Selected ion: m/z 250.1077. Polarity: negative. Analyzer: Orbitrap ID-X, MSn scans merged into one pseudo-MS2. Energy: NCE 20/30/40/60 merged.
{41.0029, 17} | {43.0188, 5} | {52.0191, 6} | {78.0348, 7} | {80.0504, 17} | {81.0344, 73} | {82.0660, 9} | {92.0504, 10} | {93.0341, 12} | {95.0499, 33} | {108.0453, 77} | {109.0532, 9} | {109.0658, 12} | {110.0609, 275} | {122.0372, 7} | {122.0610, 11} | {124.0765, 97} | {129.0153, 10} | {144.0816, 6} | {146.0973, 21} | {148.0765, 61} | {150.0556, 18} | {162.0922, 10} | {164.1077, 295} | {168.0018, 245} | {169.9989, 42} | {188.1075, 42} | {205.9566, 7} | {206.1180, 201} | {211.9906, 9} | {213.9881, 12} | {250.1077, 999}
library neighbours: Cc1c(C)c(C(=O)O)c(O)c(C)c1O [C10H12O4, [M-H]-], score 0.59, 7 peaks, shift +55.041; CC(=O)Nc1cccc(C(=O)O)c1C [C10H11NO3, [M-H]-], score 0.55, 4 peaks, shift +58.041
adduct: [M-H]-
candidate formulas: C7H18N5O3P (+1.0 ppm), C11H19F2NOS (-2.3 ppm), C13H17NO4 (-3.1 ppm); 5 CHNOPSFCl formulas within 5 ppm
formula: C13H17NO4
fragments: 206.1180 C12H16NO2-, 188.1075 C12H14NO-, 164.1077 C10H14NO-, 148.0765 C9H10NO-, 124.0765 C7H10NO-, 110.0609 C6H8NO-, 108.0453 C6H6NO-, 81.0344 C5H5O-
smiles: Cc1cc(C)c(C(=O)N2CCCCC2C(=O)O)o1
